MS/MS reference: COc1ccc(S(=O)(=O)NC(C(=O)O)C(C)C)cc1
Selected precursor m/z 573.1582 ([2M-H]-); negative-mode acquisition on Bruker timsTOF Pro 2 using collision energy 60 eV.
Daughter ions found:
strong (>30%): 171.012 [C7H7O3S-] 186.023 [C7H8NO3S-]
medium (5-30%): 107.050 [C7H7O-] 286.075 [C12H16NO5S-]
